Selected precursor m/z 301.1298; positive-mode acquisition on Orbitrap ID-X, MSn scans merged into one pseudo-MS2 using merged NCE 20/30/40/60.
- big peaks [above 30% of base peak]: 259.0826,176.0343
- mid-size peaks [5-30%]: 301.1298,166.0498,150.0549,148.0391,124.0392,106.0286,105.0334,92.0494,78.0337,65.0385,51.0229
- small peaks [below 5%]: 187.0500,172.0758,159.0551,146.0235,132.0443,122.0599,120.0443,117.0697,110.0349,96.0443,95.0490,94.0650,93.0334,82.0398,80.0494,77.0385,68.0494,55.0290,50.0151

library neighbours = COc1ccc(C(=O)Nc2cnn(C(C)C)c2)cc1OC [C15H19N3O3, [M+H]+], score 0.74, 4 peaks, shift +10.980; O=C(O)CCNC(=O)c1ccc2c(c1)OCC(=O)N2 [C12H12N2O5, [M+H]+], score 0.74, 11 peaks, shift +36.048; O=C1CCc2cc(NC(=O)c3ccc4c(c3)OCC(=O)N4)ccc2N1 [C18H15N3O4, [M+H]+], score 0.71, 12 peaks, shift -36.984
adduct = [M+H]+
neutral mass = 300.1222
formula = C15H16N4O3
fragments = 259.0826 C12H11N4O3+; 176.0343 C9H6NO3+; 92.0494 C6H6N+; 78.0337 C5H4N+; 65.0385 C5H5+
rdbe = 10
smiles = C(C)(C)n1cc(NC(=O)c2ccc3c(c2)NC(=O)CO3)cn1
